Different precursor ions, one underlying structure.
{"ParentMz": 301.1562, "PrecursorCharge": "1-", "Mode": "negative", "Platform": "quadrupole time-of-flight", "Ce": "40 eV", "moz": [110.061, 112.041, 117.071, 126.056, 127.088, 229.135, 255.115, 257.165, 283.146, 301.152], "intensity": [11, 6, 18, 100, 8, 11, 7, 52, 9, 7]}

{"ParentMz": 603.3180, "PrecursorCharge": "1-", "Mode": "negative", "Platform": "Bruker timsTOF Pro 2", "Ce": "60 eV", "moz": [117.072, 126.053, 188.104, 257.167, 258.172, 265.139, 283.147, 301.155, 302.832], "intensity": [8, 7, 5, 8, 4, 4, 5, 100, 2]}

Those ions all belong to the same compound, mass 302.1635 from 301.1562 as [M-H]-, 302.1626 from 603.3180 as [2M-H]-.
1. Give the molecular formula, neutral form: C17H22N2O3
2. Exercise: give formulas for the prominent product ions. from the [2M-H]- precursor, 301.155 C17H21N2O3-; 283.147 C17H19N2O2-; 257.167 C16H21N2O-; 117.072 C9H9-
3. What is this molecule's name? 1-({[(1-phenylcyclopropyl)methyl]carbamoyl}methyl)pyrrolidine-2-carboxylic acid
4. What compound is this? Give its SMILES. O=C(CN1CCCC1C(=O)O)NCC1(c2ccccc2)CC1
